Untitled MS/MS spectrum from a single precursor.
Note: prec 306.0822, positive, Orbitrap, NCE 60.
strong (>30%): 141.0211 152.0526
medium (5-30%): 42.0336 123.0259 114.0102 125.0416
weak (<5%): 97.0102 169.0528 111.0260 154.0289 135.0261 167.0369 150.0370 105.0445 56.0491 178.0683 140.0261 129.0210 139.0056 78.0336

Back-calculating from [M+H]+, 306.0822 - 1.0073 yields a neutral mass of 305.0749 Da.
At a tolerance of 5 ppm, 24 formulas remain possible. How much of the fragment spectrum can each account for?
C13H12FN5OS +0.9 ppm, 98%
C15H16ClN3S -1.4 ppm, 100%
C12H19NO4S2 -2.1 ppm, 95%
C10H13F2N5O2S -2.9 ppm, 99%
C11H17FN3O2PS -4.6 ppm, 99%
The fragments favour C15H16ClN3S (-1.4 ppm; RDBE 9).
Reading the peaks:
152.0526 C8H10NS+, loss of C7H7ClN2
141.0211 C6H6ClN2+, loss of C9H11NS
123.0259 C7H7S+, loss of C8H10ClN3
114.0102 C5H5ClN+, loss of C10H12N2S
42.0336 C2H4N+, loss of C13H13ClN2S
Putative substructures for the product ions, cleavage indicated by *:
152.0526 *C(*)N1CCc2sccc2C1
123.0259 *CCc1sccc1C*
114.0102 *c1ccncc1Cl
Conclusion: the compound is Clc1cnccc1N1CC(N2CCc3sccc3C2)C1, formula C15H16ClN3S.
